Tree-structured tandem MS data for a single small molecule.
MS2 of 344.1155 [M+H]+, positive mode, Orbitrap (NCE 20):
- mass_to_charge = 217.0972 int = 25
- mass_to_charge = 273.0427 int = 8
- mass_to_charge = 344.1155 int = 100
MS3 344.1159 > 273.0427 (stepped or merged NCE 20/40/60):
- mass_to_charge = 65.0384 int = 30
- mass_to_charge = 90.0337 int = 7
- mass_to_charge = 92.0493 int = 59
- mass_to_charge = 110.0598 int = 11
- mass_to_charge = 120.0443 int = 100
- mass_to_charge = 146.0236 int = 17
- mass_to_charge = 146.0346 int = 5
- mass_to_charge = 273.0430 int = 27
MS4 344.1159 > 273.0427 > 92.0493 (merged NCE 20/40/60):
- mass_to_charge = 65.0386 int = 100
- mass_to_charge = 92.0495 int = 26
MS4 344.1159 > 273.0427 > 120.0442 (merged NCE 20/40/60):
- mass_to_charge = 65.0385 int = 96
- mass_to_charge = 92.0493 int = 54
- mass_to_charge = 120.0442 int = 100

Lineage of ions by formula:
C18H19ClN3O2+ -(C4H9N)-> C14H10ClN2O2+ -(C8H4ClNO2)-> C6H6N+
C18H19ClN3O2+ -(C4H9N)-> C14H10ClN2O2+ -(C7H4ClNO)-> C7H6NO+
FORMULA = C18H18ClN3O2
SMILES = O=C(Nc1ccc(C(=O)N2CCCC2)cc1)Nc1cccc(Cl)c1
